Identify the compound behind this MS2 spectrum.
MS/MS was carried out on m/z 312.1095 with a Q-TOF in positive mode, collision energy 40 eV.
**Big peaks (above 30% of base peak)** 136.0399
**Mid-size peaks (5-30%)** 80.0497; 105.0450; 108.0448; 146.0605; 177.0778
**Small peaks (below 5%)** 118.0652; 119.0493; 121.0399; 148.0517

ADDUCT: [M+H]+
FORMULA: C15H13N5O3
SMILES: c1ncccc1-c1noc(CNC(=O)c2ccc(C)[nH]c2=O)n1
NAME: 6-methyl-2-oxo-N-{[3-(pyridin-3-yl)-1,2,4-oxadiazol-5-yl]methyl}-1,2-dihydropyridine-3-carboxamide
